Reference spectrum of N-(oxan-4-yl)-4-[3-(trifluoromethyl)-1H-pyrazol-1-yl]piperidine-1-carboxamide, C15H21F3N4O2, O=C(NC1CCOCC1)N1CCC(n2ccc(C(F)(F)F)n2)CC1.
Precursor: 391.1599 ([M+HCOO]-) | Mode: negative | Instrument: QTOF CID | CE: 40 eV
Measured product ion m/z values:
{"peakList": [[123.094, 3], [135.018, 100, "C4H2F3N2-"], [148.089, 6], [218.091, 12, "C9H11F3N3-"], [345.154, 2, "C15H20F3N4O2-"]]}
Collision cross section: 191.2
